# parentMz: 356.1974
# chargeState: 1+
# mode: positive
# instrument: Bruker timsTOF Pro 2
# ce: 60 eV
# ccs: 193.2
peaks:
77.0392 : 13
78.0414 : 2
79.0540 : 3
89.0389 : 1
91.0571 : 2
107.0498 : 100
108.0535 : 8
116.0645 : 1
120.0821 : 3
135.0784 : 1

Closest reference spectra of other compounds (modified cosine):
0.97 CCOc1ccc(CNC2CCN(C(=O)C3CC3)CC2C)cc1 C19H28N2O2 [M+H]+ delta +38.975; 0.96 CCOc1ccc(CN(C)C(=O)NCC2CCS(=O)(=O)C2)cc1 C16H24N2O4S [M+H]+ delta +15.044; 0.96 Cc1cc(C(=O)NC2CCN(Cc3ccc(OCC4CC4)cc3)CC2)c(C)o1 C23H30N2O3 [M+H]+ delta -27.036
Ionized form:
[M+H]+
Formulas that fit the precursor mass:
C13H31ClN5O2P (-0.7 ppm), C20H25N3O3 (+1.5 ppm), C14H26N7O2P (+4.4 ppm); 45 CHNOPSFCl formulas within 10 ppm
Best-fit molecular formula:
C20H25N3O3
Diagnostic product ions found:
107.0498 = hydroxybenzyl, 77.0392 = phenyl
Structural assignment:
CCOc1ccc(CN(C)CC(=O)Nc2ccc(NC(C)=O)cc2)cc1
